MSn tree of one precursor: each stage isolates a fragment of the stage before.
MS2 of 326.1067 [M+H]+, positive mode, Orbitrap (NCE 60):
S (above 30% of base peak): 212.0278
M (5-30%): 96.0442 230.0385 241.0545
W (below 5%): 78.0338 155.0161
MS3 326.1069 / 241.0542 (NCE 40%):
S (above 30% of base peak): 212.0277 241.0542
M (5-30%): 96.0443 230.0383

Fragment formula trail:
C16H16N5OS+, minus C4H7NO gives C12H9N4S+
{"formula": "C16H15N5OS", "smiles": "O=C(CNc1nc(-c2ccccn2)nc2sccc12)NC1CC1"}
